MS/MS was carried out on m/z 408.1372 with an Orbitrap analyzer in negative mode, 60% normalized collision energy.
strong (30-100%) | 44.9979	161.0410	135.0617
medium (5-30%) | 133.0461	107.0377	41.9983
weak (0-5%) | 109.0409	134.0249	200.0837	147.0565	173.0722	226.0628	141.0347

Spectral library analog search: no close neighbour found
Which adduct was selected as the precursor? [M+HCOO]-
Mass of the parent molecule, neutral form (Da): 363.1383
Possible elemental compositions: C21H18FN3O2 (+1.9 ppm), C10H21ClF3N7O2 (-2.0 ppm), C13H28ClF2N3S2 (+2.4 ppm), C11H24F3N5OS2 (+4.3 ppm); 43 CHNOPSFCl formulas within 5 ppm
Molecular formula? C21H18FN3O2
Formula, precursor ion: C22H19FN3O4-
Calc. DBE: 14
List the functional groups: amide; benzene ring; pyrimidine; aryl fluoride
In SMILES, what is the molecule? Cc1ccnc(Oc2ccc(NC(=O)C3CC3c3ccc(F)cc3)cc2)n1
